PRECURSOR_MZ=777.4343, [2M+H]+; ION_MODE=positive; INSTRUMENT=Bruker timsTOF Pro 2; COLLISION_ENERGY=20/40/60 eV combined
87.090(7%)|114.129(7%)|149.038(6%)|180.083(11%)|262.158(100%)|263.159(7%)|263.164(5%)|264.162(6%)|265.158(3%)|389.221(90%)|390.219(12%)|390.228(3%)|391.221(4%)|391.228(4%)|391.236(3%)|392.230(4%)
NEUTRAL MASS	388.2144
FORMULA	C17H32N4O4S
PRECURSOR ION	C34H65N8O8S2+
SMILES	CN(C1CCCCC1)S(=O)(=O)N1CCN(C(=O)NC2CCOCC2)CC1
